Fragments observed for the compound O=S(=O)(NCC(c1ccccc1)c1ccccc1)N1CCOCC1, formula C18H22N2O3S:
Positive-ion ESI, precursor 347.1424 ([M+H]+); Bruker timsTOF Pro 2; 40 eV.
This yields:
high (over 30%): 103.055 [C8H7+], 165.070 [C13H9+], 166.078 [C13H10+], 181.102 [C14H13+]
mid (5 to 30%): 77.039 [C6H5+], 88.076 [C4H10NO+], 153.070, 179.086 [C14H11+]
low (up to 5%): 118.066 [C8H8N+], 119.073 [C8H9N+], 141.070, 178.079 [C14H10+]
Collision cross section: 174.8
